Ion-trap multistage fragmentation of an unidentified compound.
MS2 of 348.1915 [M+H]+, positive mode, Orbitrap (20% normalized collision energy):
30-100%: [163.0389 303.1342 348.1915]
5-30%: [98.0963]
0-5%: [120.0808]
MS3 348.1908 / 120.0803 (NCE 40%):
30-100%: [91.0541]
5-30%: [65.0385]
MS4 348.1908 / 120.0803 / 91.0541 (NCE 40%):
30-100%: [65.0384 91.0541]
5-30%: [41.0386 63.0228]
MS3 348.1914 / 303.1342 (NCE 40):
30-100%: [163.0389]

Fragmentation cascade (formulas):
C18H26N3O4+, minus C10H16N2O4 gives C8H10N+, minus CH3N gives C7H7+
C18H26N3O4+, minus C2H7N gives C16H19N2O4+
FORMULA	C18H25N3O4
SMILES	CN(C)C(=O)N1CCC(CNC(=O)c2cccc3c2OCCO3)CC1
